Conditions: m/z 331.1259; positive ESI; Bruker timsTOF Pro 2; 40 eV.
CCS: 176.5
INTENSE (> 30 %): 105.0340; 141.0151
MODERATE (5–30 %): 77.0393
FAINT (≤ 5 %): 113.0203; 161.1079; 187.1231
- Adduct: [M+H]+
- So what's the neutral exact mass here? 330.1180
- Key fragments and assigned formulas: 141.0151 C7H3F2O+, 113.0203 C6H3F2+, 105.0340 C7H5O+
- Identify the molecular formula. C18H16F2N2O2
- Functional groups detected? amide; benzene ring; piperazine; aryl fluoride
- Output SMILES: O=C(c1ccccc1)N1CCN(C(=O)c2ccc(F)cc2F)CC1
